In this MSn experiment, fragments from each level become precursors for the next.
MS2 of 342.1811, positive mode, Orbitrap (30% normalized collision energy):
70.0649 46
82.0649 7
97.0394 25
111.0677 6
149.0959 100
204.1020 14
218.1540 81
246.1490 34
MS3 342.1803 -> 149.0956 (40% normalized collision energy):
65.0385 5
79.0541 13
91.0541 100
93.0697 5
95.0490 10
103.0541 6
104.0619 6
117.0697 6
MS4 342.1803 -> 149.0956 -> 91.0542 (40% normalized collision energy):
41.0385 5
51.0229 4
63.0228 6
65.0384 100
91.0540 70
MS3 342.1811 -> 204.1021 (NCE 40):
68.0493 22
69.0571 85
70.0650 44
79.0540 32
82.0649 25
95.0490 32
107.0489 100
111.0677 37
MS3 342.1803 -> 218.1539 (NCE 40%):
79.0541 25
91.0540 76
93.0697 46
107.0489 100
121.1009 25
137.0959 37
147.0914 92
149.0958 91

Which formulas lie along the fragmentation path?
C19H24N3O3+ -(C9H11N3O2)-> C10H13O+ -(C3H6O)-> C7H7+
C19H24N3O3+ -(C7H10N2O)-> C12H14NO2+
C19H24N3O3+ -(C5H4N2O2)-> C14H20NO+
{"adduct": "[M+H]+", "formula": "C19H23N3O3", "smiles": "CC(C)c1ccc(OCC(=O)N2CCC(Oc3ncccn3)C2)cc1"}
